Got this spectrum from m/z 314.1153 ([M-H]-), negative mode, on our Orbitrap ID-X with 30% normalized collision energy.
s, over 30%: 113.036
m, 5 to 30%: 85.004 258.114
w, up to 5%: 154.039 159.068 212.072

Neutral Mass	315.1219
Precursor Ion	C16H16N3O4-
Fragments	258.114 C15H16NO3-; 212.072 C13H10NO2-; 154.039 C6H6N2O3-; 113.036 C4H5N2O2-; 85.004 C2HN2O2-
Formula	C16H17N3O4
Rdbe	10
Groups	ester, imide, benzene ring
Smiles	CCOC(=O)C1=NNC2C(=O)N(c3cc(C)ccc3C)C(=O)C12
